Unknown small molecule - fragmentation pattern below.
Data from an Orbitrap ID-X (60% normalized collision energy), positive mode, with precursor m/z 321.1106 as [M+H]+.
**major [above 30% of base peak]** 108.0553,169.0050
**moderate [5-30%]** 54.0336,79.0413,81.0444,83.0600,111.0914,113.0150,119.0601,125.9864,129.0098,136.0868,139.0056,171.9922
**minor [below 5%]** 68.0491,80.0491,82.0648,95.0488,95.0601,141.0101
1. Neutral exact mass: 320.1040
2. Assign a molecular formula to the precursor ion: C15H18ClN4O2+
3. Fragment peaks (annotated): 169.0050 C8H6ClO2+; 136.0868 C7H10N3+; 111.0914 C6H11N2+; 108.0553 C5H6N3+; 81.0444 C4H5N2+
4. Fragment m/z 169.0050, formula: C8H6ClO2+
5. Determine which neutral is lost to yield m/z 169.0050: C7H12N4
6. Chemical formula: C15H17ClN4O2
7. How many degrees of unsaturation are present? 9
8. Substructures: amide; methoxy; benzene ring; pyrazole; aryl chloride
9. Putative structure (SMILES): CCn1ncc(C=NNC(=O)c2cc(Cl)ccc2OC)c1C
